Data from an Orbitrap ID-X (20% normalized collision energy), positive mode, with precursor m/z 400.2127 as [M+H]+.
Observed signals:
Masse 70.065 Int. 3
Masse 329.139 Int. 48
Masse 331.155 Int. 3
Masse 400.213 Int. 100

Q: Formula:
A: C24H25N5O
Q: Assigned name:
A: 6-methyl-1-(4-methylphenyl)-5-[4-(1-pyrrolidinylmethyl)phenyl]-1,5-dihydro-4H-pyrazolo[3,4-d]pyrimidin-4-one
Q: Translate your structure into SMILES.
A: Cc1ccc(-n2ncc3c(=O)n(-c4ccc(CN5CCCC5)cc4)c(C)nc32)cc1
